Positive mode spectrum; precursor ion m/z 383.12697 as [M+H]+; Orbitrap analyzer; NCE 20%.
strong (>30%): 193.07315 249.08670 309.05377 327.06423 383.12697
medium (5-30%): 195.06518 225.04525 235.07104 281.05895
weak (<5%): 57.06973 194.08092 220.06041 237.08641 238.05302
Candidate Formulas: C17H22N2O6S (-0.4 ppm), C13H19ClN10S (-1.7 ppm), C16H20FN4O4P (-2.4 ppm); 78 CHNOPSFCl formulas within 5 ppm
Formula: C17H22N2O6S
Neutral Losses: C4H8 (butene) to 327.06423
Diagnostic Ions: 57.06973 = butyl cation
Smiles: CCCCOC(=O)CSc1nnc(-c2cc(OC)c(OC)c(OC)c2)o1
